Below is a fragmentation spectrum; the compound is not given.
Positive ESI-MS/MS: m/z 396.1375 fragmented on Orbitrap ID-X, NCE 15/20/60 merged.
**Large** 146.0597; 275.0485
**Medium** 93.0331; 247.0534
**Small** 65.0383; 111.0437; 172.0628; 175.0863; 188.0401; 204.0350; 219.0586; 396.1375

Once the [M+H]+ adduct is accounted for, M = 396.1375 - 1.0073 = 395.1302 Da.
Candidate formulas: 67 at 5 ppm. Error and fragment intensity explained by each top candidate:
C13H17N9O6 +0.1 ppm, 100%
C21H21N3O3S -0.4 ppm, 100%
C15H20F3N3O6 -0.5 ppm, 99%
C12H23FN7O3PS -0.6 ppm, 100%
C13H17N9O6 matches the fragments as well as C21H21N3O3S; still, the formula is C21H21N3O3S (-0.4 ppm, RDBE 13).
Annotated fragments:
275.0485 C13H11N2O3S+, loss of C8H11N
247.0534 C12H11N2O2S+, loss of C9H11NO
219.0586 C11H11N2OS+, loss of C10H11NO2
188.0401 C10H8N2S+, loss of C11H14NO3
146.0597 C9H8NO+, loss of C12H14N2O2S
93.0331 C6H5O+, loss of C15H17N3O2S
65.0383 C5H5+, loss of C16H17N3O3S
Annotation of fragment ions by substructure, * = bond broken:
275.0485 *C(=O)CSc1nccn(-c2ccccc2OC)c1=O
247.0534 *CSc1nccn(-c2ccccc2OC)c1=O
219.0586 *CSc1nccn(-c2ccccc2*)c1=O
146.0597 *C(=O)Nc1cc(C)ccc1C
The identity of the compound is COc1ccccc1-n1ccnc(SCC(=O)Nc2cc(C)ccc2C)c1=O, formula C21H21N3O3S.
